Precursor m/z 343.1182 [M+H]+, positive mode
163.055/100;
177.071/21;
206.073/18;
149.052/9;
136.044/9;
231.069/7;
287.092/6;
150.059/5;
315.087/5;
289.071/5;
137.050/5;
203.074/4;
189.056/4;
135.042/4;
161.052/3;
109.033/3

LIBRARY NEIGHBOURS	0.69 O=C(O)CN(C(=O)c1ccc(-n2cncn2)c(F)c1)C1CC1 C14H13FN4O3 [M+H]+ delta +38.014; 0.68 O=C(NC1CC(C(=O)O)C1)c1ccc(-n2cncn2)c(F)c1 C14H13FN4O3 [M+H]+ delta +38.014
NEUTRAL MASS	342.1104
CANDIDATE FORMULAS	C15H14F4N4O (+1.6 ppm), C16H23Cl2F3 (-5.8 ppm), C9H19ClF4N4O3 (+8.0 ppm), C13H23ClO8 (+8.1 ppm); 81 CHNOPSFCl formulas within 10 ppm
FORMULA	C15H14F4N4O
PRECURSOR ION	C15H15F4N4O+
FRAGMENTS	287.092 C12H11F4N4+; 231.069 C11H8FN4O+; 177.071 C11H10FO+
SMILES	O=C(c1ccc(-n2cncn2)c(F)c1)N(CC(F)(F)F)C1CCC1
INSTRUMENT	Bruker timsTOF Pro 2
COLLISION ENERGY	60 eV
CCS	182.3
